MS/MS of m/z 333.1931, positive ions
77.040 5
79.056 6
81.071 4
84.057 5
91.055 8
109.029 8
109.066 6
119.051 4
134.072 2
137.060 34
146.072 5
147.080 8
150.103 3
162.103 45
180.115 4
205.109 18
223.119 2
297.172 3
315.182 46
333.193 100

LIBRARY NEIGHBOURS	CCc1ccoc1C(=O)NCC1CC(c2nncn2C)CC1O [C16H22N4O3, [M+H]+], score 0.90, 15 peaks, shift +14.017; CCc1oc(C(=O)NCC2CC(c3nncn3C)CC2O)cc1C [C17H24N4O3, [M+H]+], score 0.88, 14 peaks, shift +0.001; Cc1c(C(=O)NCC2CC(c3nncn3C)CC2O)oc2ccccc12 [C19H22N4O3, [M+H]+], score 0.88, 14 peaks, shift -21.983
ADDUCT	[M+H]+
FORMULA	C17H24N4O3
PRECURSOR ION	C17H25N4O3+
FRAGMENTS	315.182 C17H23N4O2+; 205.109 C10H13N4O+; 162.103 C9H12N3+; 137.060 C8H9O2+; 109.066 C7H9O+; 109.029 C6H5O2+; 91.055 C7H7+; 79.056 C6H7+
NEUTRAL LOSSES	H2O (water) to 315.182
GROUPS	amide, alcohol, furan
SMILES	CC(C)c1ccoc1C(=O)NCC1CC(c2nncn2C)CC1O
INSTRUMENT	Bruker timsTOF Pro 2
COLLISION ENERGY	stepped 20/40/60 eV
CCS	180.3
